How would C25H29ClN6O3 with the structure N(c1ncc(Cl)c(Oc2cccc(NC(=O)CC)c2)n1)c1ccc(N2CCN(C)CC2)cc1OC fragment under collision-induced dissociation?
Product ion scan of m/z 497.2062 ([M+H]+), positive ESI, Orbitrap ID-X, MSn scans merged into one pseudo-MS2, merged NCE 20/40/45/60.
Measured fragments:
**+++ (>30%)** 497.205 [C25H30ClN6O3+] 58.065 [C3H8N+] 70.065 [C4H8N+] 441.180 [C22H26ClN6O2+]
**++ (5-30%)** 191.118 [C11H15N2O+] 384.123 [C19H19ClN5O2+] 149.084 71.073 [C4H9N+] 206.142 382.107 [C19H17ClN5O2+] 72.081 [C4H10N+] 148.076 [C9H10NO+]
